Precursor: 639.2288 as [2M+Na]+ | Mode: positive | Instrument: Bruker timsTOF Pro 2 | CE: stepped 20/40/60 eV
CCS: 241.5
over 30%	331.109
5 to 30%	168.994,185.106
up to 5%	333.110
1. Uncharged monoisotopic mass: 308.1195
2. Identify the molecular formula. C15H20N2O3S
3. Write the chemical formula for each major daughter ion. 185.106 C10H14N2Na+, 168.994 C5H6NaO3S+
4. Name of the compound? 2-(cyclopropanesulfonyl)-1-(1-methyl-2,3,4,5-tetrahydro-1H-1,4-benzodiazepin-4-yl)ethan-1-one
5. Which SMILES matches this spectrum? c1cccc2c1N(C)CCN(C(=O)CS(=O)(=O)C1CC1)C2
